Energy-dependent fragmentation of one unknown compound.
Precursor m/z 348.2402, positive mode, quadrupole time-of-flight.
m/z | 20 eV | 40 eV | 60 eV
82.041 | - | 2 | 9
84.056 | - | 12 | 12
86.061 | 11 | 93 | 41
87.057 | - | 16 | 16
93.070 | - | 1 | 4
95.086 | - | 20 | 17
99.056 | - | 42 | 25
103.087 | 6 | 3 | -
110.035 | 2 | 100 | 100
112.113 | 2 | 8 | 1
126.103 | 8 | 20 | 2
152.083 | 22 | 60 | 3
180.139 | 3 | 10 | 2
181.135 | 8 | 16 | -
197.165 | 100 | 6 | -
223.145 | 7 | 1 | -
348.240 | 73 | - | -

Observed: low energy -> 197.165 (C11H21N2O+) base peak; high energy -> 110.035 (C4H4N3O+) base peak.
Selected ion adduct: [M+H]+. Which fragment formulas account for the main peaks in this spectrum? 197.165 C11H21N2O+; 181.135 C10H17N2O+; 152.083 C7H10N3O+; 126.103 C6H12N3+; 110.035 C4H4N3O+; 99.056 C4H7N2O+; 95.086 C7H11+; 87.057 C3H7N2O+. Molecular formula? C18H29N5O2. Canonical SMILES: CC(=O)N1CCN(C(=O)Nc2ccn(C(C)C)n2)CC12CCCCC2.
